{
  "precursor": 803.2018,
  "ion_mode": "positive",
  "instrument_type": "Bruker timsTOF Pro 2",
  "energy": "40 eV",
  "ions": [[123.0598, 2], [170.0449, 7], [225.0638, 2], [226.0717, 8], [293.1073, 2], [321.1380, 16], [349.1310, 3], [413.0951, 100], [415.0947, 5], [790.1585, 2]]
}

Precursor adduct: [2M+Na]+
Which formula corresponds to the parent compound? C19H19FN2O4S
Functional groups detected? sulfone, methoxy, benzene ring, aryl fluoride
What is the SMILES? S(=O)(=O)(Cc1ccc(F)cc1C)C(C)c1nc(-c2ccc(OC)cc2)no1
